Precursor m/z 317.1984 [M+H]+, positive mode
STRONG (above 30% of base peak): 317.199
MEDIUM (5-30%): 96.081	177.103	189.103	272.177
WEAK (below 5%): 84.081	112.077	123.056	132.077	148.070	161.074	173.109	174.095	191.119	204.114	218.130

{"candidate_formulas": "C15H29N2O3P (-1.4 ppm), C17H24N4O2 (+3.8 ppm), C14H28ClF3N2 (+5.7 ppm), C12H22F2N8 (-7.7 ppm); 19 CHNOPSFCl formulas within 10 ppm", "formula": "C17H24N4O2", "smiles": "NC(=O)c1cc(N2CCC(CN3CCCCC3=O)CC2)ccn1", "instrument": "Bruker timsTOF Pro 2", "collision_energy": "stepped 20/40/60 eV", "ccs": "173.0"}
